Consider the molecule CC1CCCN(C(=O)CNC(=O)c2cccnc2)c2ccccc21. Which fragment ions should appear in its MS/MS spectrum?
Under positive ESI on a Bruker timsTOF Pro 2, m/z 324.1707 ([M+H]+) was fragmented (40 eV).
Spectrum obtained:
LARGE: m/z 106.0290 135.0559
MEDIUM: m/z 78.0340 107.0608 118.0655 120.0813 162.1283
SMALL: m/z 117.0452
